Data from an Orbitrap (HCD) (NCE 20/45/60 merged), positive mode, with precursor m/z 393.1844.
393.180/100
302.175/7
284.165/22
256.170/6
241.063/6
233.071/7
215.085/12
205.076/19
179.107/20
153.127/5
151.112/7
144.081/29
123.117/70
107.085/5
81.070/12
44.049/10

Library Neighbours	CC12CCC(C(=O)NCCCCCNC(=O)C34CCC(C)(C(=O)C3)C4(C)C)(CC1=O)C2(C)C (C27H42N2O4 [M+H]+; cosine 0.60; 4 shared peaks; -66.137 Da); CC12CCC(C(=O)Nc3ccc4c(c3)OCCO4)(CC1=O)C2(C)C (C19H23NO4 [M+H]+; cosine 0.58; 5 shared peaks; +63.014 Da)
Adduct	[M+H]+
Formula	C20H28N2O4S
Precursor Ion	C20H29N2O4S+
Smiles	Cc1ccc(S(=O)(=O)N(C)C)cc1NC(=O)C12CCC(C)(C(=O)C1)C2(C)C
